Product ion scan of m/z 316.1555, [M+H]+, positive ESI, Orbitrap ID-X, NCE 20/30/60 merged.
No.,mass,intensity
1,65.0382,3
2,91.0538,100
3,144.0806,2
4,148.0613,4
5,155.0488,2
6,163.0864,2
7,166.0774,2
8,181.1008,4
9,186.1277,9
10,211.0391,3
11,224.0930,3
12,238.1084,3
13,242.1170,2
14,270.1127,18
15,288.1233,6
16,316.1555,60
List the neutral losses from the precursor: C6H6 (benzene) to 238.1084; C7H8 (toluene) to 224.0930. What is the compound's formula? C19H17N5. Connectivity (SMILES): c1ccc(CN(Cc2ccccc2)c2ncc(C#N)c(N)n2)cc1. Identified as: 4-amino-2-(dibenzylamino)-5-pyrimidinecarbonitrile.
